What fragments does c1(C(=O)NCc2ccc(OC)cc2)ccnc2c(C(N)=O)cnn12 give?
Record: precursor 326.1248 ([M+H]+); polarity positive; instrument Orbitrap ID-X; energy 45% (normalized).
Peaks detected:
# m/e|RA %|annotation
109.0395|4|
118.0399|4|C6H4N3+
119.0238|2|
121.0647|85|C8H9O+
136.0506|3|
146.0349|100|C7H4N3O+
164.0455|71|
